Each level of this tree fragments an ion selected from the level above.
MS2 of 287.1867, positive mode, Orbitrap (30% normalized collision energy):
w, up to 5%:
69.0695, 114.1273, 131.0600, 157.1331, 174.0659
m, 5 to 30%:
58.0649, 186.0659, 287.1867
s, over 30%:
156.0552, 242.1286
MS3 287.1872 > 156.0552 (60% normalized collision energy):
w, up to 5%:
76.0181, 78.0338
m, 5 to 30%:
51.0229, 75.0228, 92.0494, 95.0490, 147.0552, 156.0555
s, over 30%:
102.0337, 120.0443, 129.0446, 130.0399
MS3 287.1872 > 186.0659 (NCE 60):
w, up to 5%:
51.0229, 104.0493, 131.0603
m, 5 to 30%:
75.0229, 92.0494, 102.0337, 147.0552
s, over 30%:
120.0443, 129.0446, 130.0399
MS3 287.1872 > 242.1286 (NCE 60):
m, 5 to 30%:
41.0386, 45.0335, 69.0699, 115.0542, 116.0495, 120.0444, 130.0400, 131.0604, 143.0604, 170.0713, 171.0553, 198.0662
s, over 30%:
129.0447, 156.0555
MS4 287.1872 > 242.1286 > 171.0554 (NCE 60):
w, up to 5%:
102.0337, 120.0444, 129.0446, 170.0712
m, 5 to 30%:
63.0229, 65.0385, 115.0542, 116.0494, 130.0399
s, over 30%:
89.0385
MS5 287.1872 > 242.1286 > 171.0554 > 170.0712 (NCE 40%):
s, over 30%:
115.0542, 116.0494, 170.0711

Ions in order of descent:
C16H23N4O+ -(C7H17NO)-> C9H6N3+
C16H23N4O+ -(C6H15N)-> C10H8N3O+
C16H23N4O+ -(C2H7N)-> C14H16N3O+ -(C4H9N)-> C10H7N2O+
Question: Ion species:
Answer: [M+H]+
Question: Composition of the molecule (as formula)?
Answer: C16H22N4O
Question: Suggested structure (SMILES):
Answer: CC(C)C(CN(C)C)NC(=O)c1nncc2ccccc12
Question: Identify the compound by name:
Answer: N-[1-(dimethylamino)-3-methylbutan-2-yl]phthalazine-1-carboxamide
